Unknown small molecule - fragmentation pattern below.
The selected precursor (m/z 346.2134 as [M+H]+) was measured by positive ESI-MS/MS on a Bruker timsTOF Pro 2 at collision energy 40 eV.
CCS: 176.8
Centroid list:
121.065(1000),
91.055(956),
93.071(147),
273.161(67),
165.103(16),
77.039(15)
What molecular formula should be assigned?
C19H27N3O3
Output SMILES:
c1ccc(CN(CCO)CC2CCOC2c2ccnn2C)c(OC)c1
